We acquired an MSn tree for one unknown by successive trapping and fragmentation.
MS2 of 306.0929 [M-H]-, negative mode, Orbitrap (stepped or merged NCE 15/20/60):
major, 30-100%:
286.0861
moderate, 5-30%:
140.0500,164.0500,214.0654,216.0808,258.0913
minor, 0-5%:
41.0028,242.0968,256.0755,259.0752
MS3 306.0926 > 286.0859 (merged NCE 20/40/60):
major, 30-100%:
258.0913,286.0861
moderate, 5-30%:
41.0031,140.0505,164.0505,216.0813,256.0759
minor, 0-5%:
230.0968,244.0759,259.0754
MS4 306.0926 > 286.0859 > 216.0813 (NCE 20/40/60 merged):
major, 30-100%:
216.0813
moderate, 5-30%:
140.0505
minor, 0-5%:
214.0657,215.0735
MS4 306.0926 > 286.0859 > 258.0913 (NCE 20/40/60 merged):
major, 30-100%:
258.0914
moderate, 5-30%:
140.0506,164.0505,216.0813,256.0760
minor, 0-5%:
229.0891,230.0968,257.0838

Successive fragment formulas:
C19H13FNO2- -(FH)-> C19H12NO2- -(C3H2O2)-> C16H10N-
C19H13FNO2- -(FH)-> C19H12NO2- -(CO)-> C18H12NO-
Q: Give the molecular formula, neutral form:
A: C19H14FNO2
Q: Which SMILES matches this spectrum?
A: N#CCc1ccccc1C#Cc1ccc(CCC(=O)O)c(F)c1
